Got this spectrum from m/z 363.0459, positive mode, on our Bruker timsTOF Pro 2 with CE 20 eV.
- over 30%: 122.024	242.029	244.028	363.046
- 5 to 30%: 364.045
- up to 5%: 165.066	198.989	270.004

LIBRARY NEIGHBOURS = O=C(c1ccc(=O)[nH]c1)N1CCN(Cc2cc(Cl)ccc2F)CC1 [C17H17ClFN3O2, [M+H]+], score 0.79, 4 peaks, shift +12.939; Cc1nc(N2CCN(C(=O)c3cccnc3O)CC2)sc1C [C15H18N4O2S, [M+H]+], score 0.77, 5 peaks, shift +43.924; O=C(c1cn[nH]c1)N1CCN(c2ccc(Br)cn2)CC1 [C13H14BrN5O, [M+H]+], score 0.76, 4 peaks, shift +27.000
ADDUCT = [M+H]+
FORMULA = C15H15BrN4O2
FRAGMENTS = 242.029 C9H13BrN3+; 122.024 C6H4NO2+
GROUPS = amide; pyridine; piperazine; aryl bromide
SMILES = O=C(c1ccc(O)nc1)N1CCN(c2ccc(Br)cn2)CC1
